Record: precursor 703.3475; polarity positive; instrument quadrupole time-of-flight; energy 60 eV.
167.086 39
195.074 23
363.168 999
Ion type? [2M+Na]+. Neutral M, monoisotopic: 340.1787. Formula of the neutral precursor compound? C20H24N2O3. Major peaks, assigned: 363.168 C20H24N2NaO3+, 167.086 C13H11+. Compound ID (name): 3-[2-(diphenylmethoxy)acetamido]-2,2-dimethylpropanamide. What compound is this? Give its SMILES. CC(C)(CNC(=O)COC(c1ccccc1)c1ccccc1)C(N)=O.
